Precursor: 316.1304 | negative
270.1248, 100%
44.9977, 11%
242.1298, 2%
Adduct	[M+HCOO]-
Candidate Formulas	C15H17N3O2 (+0.4 ppm), C7H19ClFN7O (-0.6 ppm), C7H21N5O4S (+2.8 ppm), C10H18ClN7 (+3.6 ppm), C12H18FN3O3 (-3.8 ppm); 9 CHNOPSFCl formulas within 5 ppm
Formula	C15H17N3O2
Smiles	CC(NC(=O)C1(O)CC1)c1ccc(-n2ccnc2)cc1
Instrument	Orbitrap ID-X
Collision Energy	NCE 15
